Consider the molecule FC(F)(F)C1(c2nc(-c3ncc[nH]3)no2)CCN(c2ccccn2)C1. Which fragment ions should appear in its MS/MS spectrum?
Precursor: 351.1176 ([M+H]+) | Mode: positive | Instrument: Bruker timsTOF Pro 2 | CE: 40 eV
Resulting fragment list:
# m/z	abundance (%)	ion
78.035	8
89.020	5	C4H3F2+
94.040	4
107.061	5
109.027	14	C4H4F3+
119.061	6
137.022	59
145.077	4
146.085	6
175.068	22
193.058	5	C7H8F3N2O+
195.074	58
213.064	4	C10H8F3N2+
214.072	6
215.080	100	C10H10F3N2+
243.075	40
Ion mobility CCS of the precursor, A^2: 167.9
